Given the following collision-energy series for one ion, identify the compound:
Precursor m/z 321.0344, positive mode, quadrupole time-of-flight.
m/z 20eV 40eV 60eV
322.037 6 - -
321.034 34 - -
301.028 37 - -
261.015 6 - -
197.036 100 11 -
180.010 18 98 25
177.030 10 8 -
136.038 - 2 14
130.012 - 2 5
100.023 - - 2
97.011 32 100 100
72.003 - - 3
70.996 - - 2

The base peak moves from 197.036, C6H8F3N2S+, at the lowest energy to 97.011, C5H5S+, at the highest.
{"adduct": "[M+H]+", "formula": "C12H11F3N2OS2", "smiles": "Cc1csc(C(NC(=O)Cc2cccs2)C(F)(F)F)n1"}
